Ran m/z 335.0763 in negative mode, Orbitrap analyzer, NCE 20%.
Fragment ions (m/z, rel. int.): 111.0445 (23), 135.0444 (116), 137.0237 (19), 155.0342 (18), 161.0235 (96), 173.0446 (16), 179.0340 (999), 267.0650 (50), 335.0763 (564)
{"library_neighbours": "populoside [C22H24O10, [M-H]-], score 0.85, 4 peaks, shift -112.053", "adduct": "[M-H]-", "formula": "C16H16O8", "fragments": "267.0650 C16H11O4-; 179.0340 C9H7O4-; 161.0235 C9H5O3-; 135.0444 C8H7O2-", "class": "Cinnamic acids and derivatives", "smiles": "O=C(C=Cc1ccc(O)c(O)c1)OC1CC(C(=O)O)=CC(O)C1O", "name": "5-O-Caffeoylshikimic acid", "reported_from": "Sarcandra glabra, Pteridium aquilinum, Equisetum bogotense and 14 more"}
